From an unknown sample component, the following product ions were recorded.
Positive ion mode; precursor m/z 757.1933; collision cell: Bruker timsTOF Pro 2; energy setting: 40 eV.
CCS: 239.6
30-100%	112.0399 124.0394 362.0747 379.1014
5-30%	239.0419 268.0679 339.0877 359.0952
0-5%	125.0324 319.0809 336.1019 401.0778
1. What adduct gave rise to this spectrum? [2M+H]+
2. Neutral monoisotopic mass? 378.0940
3. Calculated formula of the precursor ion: C34H27F6N8O6+
4. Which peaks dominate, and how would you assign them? 379.1014 C17H14F3N4O3+, 362.0747 C17H11F3N3O3+, 359.0952 C17H13F2N4O3+, 268.0679 C15H8F2N3+, 124.0394 C6H6NO2+
5. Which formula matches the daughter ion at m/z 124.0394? C6H6NO2+
6. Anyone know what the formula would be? C17H13F3N4O3
7. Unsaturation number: 12
8. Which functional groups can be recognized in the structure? amide; benzene ring; furan; pyrazole; trifluoromethyl
9. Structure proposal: NC(=O)c1ccc(CNC(=O)c2cccc(-n3ccc(C(F)(F)F)n3)c2)o1
10. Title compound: 5-[({3-[3-(trifluoromethyl)-1H-pyrazol-1-yl]phenyl}formamido)methyl]furan-2-carboxamide
